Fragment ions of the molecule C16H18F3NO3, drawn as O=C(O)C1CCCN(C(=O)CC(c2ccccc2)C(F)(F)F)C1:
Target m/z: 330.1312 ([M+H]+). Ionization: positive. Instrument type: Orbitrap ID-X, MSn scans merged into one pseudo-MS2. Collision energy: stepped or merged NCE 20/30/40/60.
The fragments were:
41.039 (6), 42.034 (5), 55.054 (7), 56.049 (10), 69.070 (12), 83.029 (5), 84.081 (90), 109.045 (62), 112.076 (100), 130.086 (46), 133.045 (5), 153.051 (4), 173.057 (21), 284.126 (29), 312.121 (32), 330.131 (30)
